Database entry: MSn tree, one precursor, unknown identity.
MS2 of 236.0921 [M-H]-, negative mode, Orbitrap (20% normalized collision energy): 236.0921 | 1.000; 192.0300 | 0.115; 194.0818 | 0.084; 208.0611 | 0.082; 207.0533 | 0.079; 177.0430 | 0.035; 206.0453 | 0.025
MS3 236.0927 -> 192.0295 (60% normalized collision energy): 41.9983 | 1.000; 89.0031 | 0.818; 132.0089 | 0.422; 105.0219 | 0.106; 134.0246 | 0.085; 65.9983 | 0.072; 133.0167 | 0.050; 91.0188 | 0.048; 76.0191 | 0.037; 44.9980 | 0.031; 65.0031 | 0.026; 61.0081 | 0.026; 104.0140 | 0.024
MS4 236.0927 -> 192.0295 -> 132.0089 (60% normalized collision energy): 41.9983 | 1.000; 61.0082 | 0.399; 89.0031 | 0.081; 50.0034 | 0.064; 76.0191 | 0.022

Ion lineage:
C12H14NO4- -(C3H8)-> C9H6NO4- -(C2H4O2)-> C7H2NO2-
Question: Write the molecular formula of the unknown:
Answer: C12H15NO4
Question: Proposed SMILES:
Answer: CCOc1cc(NC(C)=O)ccc1C(=O)OC
Question: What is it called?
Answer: Ethopabate
